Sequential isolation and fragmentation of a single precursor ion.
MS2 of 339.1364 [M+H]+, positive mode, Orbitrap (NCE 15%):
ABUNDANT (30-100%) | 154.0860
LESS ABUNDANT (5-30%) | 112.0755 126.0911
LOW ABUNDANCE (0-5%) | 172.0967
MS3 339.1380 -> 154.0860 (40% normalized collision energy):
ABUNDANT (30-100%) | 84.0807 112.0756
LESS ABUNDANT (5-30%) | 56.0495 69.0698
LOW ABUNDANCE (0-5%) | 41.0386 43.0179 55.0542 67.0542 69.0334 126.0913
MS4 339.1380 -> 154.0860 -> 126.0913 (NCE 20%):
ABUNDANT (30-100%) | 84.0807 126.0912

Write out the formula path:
C16H23N2O4S+ -(C8H11NO2S)-> C8H12NO2+ -(CO)-> C7H12NO+
FORMULA	C16H22N2O4S
SMILES	CC(=O)N1CCCC(C(=O)NS(=O)(=O)c2ccc(C)c(C)c2)C1
